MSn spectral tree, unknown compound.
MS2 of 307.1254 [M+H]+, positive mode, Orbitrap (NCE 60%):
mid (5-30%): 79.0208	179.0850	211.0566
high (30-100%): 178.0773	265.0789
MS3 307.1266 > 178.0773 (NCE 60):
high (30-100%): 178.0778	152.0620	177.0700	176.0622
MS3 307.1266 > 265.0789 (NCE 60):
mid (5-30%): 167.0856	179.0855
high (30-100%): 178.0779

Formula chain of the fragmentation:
C19H19N2S+ -(C5H9N2S)-> C14H10+
C19H19N2S+ -(C3H6)-> C16H13N2S+
{"formula": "C19H18N2S", "smiles": "C1=C(c2ccc(-c3ccccc3)cc2)N2CCCCN=C2S1", "name": "3-(4-phenylphenyl)-5,6,7,8-tetrahydro-[1,3]thiazolo[3,2-a][1,3]diazepine"}
